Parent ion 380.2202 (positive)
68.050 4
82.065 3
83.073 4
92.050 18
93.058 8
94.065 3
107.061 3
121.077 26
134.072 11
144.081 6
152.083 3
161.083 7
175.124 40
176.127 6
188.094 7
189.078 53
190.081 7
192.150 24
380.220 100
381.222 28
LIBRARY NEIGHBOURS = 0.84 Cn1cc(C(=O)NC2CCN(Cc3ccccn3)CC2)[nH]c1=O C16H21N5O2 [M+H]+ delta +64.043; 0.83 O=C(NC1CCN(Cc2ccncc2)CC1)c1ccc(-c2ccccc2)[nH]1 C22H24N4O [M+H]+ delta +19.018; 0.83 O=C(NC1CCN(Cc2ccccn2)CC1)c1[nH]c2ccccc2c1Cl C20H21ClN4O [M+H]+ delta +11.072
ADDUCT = [M+H]+
CANDIDATE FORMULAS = C20H25N7O (+2.3 ppm), C11H28F3N7O4 (-6.8 ppm), C14H30FN7O2S (-9.6 ppm); 42 CHNOPSFCl formulas within 10 ppm
FORMULA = C20H25N7O
SMILES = Cc1cc(C)n2nc(CC(=O)NC3CCN(Cc4ccccn4)CC3)nc2n1
INSTRUMENT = Bruker timsTOF Pro 2
COLLISION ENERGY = 20/40/60 eV combined
CCS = 197.0
